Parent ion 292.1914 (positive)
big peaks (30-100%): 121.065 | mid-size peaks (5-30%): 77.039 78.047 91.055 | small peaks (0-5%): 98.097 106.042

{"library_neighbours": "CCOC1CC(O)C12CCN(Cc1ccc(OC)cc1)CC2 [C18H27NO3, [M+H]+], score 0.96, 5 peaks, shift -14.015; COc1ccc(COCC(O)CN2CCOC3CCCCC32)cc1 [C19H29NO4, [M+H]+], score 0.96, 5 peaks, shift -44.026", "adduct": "[M+H]+", "candidate_formulas": "C14H26FNO4 (-1.6 ppm), C17H25NO3 (+2.3 ppm), C12H26ClN5O (+5.3 ppm), C15H22FN5 (-6.2 ppm), C10H22FN7O2 (+7.6 ppm); 9 CHNOPSFCl formulas within 10 ppm", "formula": "C17H25NO3", "smiles": "COc1ccc(CC(C)C(=O)N2CCC(O)CC2C)cc1", "name": "rac-1-[(2R,4R)-4-hydroxy-2-methylpiperidin-1-yl]-3-(4-methoxyphenyl)-2-methylpropan-1-one", "instrument": "Bruker timsTOF Pro 2", "collision_energy": "60 eV", "ccs": "168.1"}
